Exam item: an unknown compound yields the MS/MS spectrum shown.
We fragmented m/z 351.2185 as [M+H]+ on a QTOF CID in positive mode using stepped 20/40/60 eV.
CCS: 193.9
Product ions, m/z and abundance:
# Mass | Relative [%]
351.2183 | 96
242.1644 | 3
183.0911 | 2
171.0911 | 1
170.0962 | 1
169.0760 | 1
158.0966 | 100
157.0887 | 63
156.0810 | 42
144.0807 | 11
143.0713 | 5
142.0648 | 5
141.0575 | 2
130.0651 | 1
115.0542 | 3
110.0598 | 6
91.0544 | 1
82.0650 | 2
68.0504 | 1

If [M+H]+ is correct, the neutral compound is 351.2185 - 1.0073 = 350.2112 Da.
Of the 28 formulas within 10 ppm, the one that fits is C21H26N4O (+1.6 ppm, RDBE 11).
Annotated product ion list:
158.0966 C11H12N+, loss of C10H15N3O
157.0887 C11H11N+, loss of C10H16N3O
156.0810 C11H10N+, loss of C10H17N3O
144.0807 C10H10N+, loss of C11H17N3O
110.0598 C6H8NO+, loss of C15H19N3
Q: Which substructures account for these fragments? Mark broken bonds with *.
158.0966 *Cc1ccc2nc(C)ccc2c1
157.0887 *Cc1ccc2nc(C)ccc2c1
156.0810 *Cc1ccc2nc(C)ccc2c1
144.0807 *c1ccc2nc(C)ccc2c1
With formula C21H26N4O, the structure that explains the spectrum is Cc1ccc2cc(CN3CCN(Cc4c(C)noc4C)CC3)ccc2n1.
